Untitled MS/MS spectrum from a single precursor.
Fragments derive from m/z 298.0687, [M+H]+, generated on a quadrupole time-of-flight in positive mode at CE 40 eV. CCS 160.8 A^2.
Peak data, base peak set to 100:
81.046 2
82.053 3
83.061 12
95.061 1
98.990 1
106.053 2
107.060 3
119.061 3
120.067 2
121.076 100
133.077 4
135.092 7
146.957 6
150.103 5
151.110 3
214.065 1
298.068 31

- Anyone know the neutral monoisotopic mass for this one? 297.0606
- Precursor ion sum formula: C12H16N3O2S2+
- MS2 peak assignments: 135.092 C8H11N2+, 121.076 C7H9N2+, 83.061 C4H7N2+
- Assignment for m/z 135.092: C8H11N2+
- Which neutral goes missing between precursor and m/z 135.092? C4H5NO2S2
- Give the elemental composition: C12H15N3O2S2
- Sum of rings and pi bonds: 7
- functional_groups: sulfonamide; thiophene; imidazole
- Structure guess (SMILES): O=S(=O)(NCC1CCn2ccnc2C1)c1cccs1
